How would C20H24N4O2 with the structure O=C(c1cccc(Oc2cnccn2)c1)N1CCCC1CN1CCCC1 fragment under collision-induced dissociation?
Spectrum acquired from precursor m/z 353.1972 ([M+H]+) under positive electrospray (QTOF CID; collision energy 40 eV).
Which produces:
282.1251:100 199.0511:57 171.0560:17 254.1299:4
